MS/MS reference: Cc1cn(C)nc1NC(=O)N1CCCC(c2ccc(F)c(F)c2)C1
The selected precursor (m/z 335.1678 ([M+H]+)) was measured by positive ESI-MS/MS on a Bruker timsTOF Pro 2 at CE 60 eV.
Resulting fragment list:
(69.0458, 9)  (95.0609, 8)  (110.0719, 20)  (127.0360, 59)  (133.0456, 11)  (138.0668, 100)  (153.0518, 9)  (164.0432, 8)
